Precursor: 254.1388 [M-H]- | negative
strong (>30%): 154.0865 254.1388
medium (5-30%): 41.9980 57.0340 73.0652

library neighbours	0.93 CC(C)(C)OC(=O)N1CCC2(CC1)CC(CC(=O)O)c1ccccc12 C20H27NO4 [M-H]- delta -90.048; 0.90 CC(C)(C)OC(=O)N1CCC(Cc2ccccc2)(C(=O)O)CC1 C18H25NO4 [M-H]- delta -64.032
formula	C13H21NO4
precursor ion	C13H20NO4-
fragments	73.0652 C4H9O-, 57.0340 C3H5O-, 41.9980 CNO-
smiles	CC(C)(C)OC(=O)N1CC2CCCC2(C(=O)O)C1
instrument	Orbitrap ID-X
collision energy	NCE 20/45/60 merged
